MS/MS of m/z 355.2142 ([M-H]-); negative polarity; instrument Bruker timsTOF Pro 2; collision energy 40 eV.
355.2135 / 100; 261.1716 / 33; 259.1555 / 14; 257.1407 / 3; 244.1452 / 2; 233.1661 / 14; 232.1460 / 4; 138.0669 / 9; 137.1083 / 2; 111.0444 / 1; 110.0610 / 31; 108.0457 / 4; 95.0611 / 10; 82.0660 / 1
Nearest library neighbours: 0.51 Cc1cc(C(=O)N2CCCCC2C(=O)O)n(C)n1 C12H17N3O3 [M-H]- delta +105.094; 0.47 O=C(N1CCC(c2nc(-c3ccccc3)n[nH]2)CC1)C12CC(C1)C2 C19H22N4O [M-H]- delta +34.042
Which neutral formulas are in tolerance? C12H30ClFN8O (-0.1 ppm), C20H28N4O2 (+0.7 ppm), C15H28F4N4O (+4.4 ppm), C19H32O6 (+4.5 ppm); 33 CHNOPSFCl formulas within 10 ppm
So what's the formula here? C20H28N4O2
Write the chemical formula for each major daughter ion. 261.1716 C14H21N4O-, 259.1555 C14H19N4O-, 233.1661 C14H21N2O-, 110.0610 C6H8NO-, 95.0611 C5H7N2-
Top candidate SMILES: Cc1[nH]nc(C(=O)N2CC3CCC2C(CNC(=O)C24CC(C2)C4)C3)c1C
